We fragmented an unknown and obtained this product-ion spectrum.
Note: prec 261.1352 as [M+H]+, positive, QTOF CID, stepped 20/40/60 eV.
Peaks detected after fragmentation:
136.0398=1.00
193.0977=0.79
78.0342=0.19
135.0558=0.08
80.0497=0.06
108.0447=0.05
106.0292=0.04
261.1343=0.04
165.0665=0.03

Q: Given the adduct [M+H]+, what is the neutral mass? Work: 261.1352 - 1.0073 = 260.1279 Da.
Mass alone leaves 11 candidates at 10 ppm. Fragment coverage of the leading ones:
C10H17FN4O3 -2.1 ppm, 14%
C13H16N4O2 +2.3 ppm, 100%
C11H21N2O3P -4.1 ppm, 14%
C12H21ClN2O2 -4.7 ppm, 3%
C8H17ClN8 +5.6 ppm, 11%
Fragment-based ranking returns C13H16N4O2; error = +2.3 ppm, RDBE = 8.
Taking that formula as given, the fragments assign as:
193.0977 C10H13N2O2+, loss of C3H4N2
136.0398 C7H6NO2+, loss of C6H11N3
135.0558 C7H7N2O+, loss of C6H10N2O
108.0447 C6H6NO+, loss of C7H11N3O
106.0292 C6H4NO+, loss of C7H13N3O
80.0497 C5H6N+, loss of C8H11N3O2
78.0342 C5H4N+, loss of C8H13N3O2
Fragments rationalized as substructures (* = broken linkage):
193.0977 *CCCNC(=O)c1cccnc1OC
136.0398 *C(=O)c1cccnc1OC
135.0558 *CNC(=O)c1cccnc1*
108.0447 *c1cccnc1OC
Identified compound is N-[3-(1H-imidazol-1-yl)propyl]-2-methoxypyridine-3-carboxamide; C13H16N4O2; COc1ncccc1C(=O)NCCCn1ccnc1
